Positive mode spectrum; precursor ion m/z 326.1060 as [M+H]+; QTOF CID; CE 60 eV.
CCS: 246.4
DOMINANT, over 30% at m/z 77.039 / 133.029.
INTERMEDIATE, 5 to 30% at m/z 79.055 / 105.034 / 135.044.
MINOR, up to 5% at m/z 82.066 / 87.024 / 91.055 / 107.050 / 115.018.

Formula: C15H19NO5S
Smiles: COCc1cc(C(=O)O)cc(S(=O)(=O)N2CC=C(C)CC2)c1
